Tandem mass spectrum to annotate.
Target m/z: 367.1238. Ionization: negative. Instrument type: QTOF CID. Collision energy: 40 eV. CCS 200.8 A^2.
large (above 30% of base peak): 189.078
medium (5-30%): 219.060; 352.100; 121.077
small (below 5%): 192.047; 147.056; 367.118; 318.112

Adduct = [M-H]-
Neutral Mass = 368.1307
Neutral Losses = CH3 (a methyl radical) to 352.100
Formula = C19H20N4O2S
Rdbe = 12
Groups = amide, methoxy, benzene ring, pyrazole, thiazole
Smiles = COc1ccc(-c2nc(NC(=O)c3cnn4c3CCCC4)sc2C)cc1
